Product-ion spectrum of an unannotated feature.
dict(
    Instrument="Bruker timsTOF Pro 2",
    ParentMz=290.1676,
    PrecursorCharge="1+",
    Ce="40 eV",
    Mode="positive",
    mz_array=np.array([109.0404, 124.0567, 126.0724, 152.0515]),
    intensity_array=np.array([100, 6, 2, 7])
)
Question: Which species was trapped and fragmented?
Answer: [M+H]+
Question: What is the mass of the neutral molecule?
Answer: 289.1590
Question: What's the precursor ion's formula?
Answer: C16H21FN3O+
Question: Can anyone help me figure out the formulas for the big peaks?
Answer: 152.0515 C8H7FNO+; 124.0567 C7H7FN+; 109.0404 C5H5N2O+
Question: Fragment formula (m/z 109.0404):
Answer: C5H5N2O+
Question: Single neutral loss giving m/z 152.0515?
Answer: C8H14N2
Question: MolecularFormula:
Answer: C16H20FN3O
Question: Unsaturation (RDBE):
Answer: 8
Question: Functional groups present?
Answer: amide, benzene ring, pyrazole, aryl fluoride
Question: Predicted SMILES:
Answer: Cc1cc(C(=O)N(C)c2ccccc2F)nn1C(C)(C)C
Question: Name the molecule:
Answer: 1-tert-butyl-N-(2-fluorophenyl)-N,5-dimethyl-1H-pyrazole-3-carboxamide
